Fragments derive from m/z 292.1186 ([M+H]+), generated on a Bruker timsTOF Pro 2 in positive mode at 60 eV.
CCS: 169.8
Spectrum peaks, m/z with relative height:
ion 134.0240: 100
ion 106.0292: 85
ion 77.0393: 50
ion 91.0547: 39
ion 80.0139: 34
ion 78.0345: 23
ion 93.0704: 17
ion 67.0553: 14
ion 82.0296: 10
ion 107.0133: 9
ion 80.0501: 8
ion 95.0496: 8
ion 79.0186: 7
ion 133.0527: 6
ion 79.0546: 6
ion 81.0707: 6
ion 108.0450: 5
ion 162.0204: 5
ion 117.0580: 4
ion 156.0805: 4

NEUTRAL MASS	291.1107
PRECURSOR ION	C15H18NO5+
FRAGMENTS	134.0240 C7H4NO2+; 106.0292 C6H4NO+; 93.0704 C7H9+; 91.0547 C7H7+; 82.0296 C4H4NO+; 78.0345 C5H4N+; 77.0393 C6H5+; 67.0553 C5H7+
DIAGNOSTIC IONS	77.0393 = phenyl
FORMULA	C15H17NO5
RDBE	8
GROUPS	carboxylic acid, amide, phenol, benzene ring
SMILES	CC1(C(=O)Nc2ccc(O)c(C(=O)O)c2)CC2CCC1O2
